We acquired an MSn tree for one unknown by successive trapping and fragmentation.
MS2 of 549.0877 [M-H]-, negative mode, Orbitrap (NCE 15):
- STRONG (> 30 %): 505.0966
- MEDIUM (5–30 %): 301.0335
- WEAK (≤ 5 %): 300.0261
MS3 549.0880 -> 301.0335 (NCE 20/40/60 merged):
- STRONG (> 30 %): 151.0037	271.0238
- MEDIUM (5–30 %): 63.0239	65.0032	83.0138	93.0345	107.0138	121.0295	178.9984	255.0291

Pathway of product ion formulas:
C24H21O15- -(C9H12O8)-> C15H9O7-
Determine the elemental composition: C24H22O15. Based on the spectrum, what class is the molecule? Flavonoids / Flavonoid glycosides. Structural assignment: O=C(O)CC(=O)OCC1OC(Oc2c(-c3ccc(O)c(O)c3)oc3cc(O)cc(O)c3c2=O)C(O)C(O)C1O. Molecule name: Quercetin 3-O-malonylglucoside. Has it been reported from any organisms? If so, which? Morus alba.
